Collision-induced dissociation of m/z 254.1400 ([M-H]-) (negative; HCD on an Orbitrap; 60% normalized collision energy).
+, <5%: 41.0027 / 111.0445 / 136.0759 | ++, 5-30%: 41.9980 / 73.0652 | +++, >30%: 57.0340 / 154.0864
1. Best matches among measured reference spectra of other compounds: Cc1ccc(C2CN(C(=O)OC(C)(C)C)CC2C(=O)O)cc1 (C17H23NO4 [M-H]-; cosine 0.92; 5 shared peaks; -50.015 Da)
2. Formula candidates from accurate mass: C13H21NO4 (+0.9 ppm), C10H22FNO5 (-3.6 ppm), C8H22ClN5O2 (+4.2 ppm), C7H22N5O3P (+4.9 ppm); 6 CHNOPSFCl formulas within 5 ppm
3. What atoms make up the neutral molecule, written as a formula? C13H21NO4
4. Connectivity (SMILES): CC(C)(C)OC(=O)N1CC2CCCC2(C(=O)O)C1
